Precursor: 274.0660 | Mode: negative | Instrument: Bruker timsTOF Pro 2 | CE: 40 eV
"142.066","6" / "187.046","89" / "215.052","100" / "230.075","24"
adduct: [M-H]-
candidate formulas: C13H10F5N (-0.2 ppm), C13H13N3O2S (+1.6 ppm), C7H19Cl2N5S (-2.0 ppm), C10H17ClF3NS (+3.8 ppm), C8H19FNO4PS (-8.6 ppm); 34 CHNOPSFCl formulas within 10 ppm
formula: C13H13N3O2S
smiles: O=C(O)CSc1nc(-c2ccc3c(c2)CCC3)n[nH]1
